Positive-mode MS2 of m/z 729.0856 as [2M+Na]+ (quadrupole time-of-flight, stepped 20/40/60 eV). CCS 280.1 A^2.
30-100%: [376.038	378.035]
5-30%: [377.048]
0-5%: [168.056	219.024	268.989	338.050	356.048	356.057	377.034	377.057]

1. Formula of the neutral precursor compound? C16H16ClNO4S
2. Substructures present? alcohol; sulfonamide; benzene ring; aryl chloride
3. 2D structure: O=S(=O)(NC1(CO)CC1)c1ccc(Oc2ccccc2)c(Cl)c1
